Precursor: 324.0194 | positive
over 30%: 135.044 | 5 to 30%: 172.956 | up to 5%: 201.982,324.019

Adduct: [M+H]+
Candidate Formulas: C15H11Cl2NO3 (+1.6 ppm), C8H4F3N5O6 (+2.3 ppm), C12H7F2N5S2 (+3.2 ppm); 43 CHNOPSFCl formulas within 5 ppm
Formula: C15H11Cl2NO3
Precursor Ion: C15H12Cl2NO3+
Fragments: 172.956 C7H3Cl2O+; 135.044 C8H7O2+
Smiles: O=C(NCc1ccc2c(c1)OCO2)c1c(Cl)cccc1Cl
Name: Alda-1
Instrument: Orbitrap ID-X
Collision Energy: 15% (normalized)
